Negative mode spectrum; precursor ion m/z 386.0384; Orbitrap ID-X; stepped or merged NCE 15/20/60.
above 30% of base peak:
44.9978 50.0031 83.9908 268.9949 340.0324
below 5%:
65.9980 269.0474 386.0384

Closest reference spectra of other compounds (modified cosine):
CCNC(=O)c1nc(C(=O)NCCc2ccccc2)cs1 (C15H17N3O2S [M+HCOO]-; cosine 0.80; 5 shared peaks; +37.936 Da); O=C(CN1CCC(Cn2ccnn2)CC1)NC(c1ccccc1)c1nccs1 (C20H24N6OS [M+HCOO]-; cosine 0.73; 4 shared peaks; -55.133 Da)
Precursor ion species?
[M+HCOO]-
Exact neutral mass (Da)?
341.0401
What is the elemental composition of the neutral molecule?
C14H13ClFN3O2S
Functional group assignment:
amide, benzene ring, thiazole, aryl fluoride, aryl chloride
Canonical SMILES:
CCNC(=O)c1nc(C(=O)NCc2ccc(F)c(Cl)c2)cs1
